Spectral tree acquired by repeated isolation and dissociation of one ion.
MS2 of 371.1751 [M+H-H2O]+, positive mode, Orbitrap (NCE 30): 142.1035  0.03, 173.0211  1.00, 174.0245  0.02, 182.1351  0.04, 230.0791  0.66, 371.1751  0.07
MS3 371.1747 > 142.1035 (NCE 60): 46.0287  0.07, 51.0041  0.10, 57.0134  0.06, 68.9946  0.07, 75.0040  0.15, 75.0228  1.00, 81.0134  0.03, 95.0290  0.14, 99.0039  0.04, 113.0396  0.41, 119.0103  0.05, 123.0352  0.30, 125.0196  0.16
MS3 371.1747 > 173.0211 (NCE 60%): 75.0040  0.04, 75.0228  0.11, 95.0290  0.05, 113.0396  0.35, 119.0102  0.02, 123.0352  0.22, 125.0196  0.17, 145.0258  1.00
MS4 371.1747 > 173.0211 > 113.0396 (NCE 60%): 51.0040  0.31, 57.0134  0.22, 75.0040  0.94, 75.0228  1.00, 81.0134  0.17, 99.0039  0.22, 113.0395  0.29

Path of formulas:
C17H23BF3N2O3+ -(C11H10F3NO)-> C6H13BNO2+
C17H23BF3N2O3+ -(C9H19BN2O2)-> C8H4F3O+
What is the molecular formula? C17H24BF3N2O4
Q: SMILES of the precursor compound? CC(C)CC(NC(=O)C(C)(C)NC(=O)c1ccccc1C(F)(F)F)B(O)O
